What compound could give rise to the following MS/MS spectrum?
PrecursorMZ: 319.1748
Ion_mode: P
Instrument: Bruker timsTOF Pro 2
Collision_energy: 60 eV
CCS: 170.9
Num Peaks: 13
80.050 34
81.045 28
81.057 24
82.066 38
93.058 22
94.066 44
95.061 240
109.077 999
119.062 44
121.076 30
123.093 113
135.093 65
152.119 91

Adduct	[M+H]+
Formula	C14H21F3N4O
Smiles	FC(F)(F)C(NC(=O)N1CCCc2c(cnn2C)C1)C(C)C
